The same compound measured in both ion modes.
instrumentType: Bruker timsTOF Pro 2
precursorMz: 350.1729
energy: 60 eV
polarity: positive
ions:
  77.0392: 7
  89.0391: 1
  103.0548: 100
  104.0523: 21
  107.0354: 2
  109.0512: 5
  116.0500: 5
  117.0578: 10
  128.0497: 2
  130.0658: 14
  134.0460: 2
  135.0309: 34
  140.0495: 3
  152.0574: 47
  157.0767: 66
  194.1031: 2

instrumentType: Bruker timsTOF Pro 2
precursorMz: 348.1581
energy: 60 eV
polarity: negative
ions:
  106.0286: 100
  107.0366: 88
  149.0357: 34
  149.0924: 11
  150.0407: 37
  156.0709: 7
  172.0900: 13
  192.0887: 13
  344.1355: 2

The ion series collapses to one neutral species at 349.1656 from 350.1729 as [M+H]+; 349.1654 from 348.1581 as [M-H]-.
Question: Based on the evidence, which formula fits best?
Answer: C18H19N7O
Question: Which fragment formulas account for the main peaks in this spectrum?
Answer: from the [M+H]+ precursor, 157.0767 C10H9N2+, 152.0574 C5H6N5O+, 135.0309 C5H3N4O+, 109.0512 C4H5N4+, 77.0392 C6H5+
Question: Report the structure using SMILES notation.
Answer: CC(C)n1cc(C#N)c(NC(=O)NCc2ncc(-c3ccccc3)[nH]2)n1
